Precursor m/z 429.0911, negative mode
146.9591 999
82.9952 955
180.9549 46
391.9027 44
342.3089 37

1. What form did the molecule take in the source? [M+HCOO]-
2. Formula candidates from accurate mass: C15H20N4O4S2 (+0.8 ppm), C15H20F3O6P (-5.4 ppm), C19H17F4O2P (+6.9 ppm); 180 CHNOPSFCl formulas within 10 ppm
3. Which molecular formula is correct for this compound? C15H20N4O4S2
4. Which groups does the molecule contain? amide; sulfonamide; pyrrolidine; thiophene
5. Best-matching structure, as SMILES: CC(=O)NC(C)(C)c1noc(C2CCCN2S(=O)(=O)c2cccs2)n1
6. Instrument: Bruker timsTOF Pro 2
7. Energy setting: 60 eV
8. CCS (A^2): 187.2
